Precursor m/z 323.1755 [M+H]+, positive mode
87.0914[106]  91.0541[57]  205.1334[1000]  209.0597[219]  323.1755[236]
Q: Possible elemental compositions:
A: C20H22N2O2 (+0.3 ppm), C15H25F3N2S (-2.6 ppm), C18H27O3P (-4.8 ppm); 14 CHNOPSFCl formulas within 5 ppm
Q: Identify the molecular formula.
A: C20H22N2O2
Q: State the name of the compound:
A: 1,4-bis(phenylacetyl)piperazine
Q: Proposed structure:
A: c1(CC(=O)N2CCN(C(=O)Cc3ccccc3)CC2)ccccc1
Q: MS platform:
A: Orbitrap ID-X
Q: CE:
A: NCE 20%
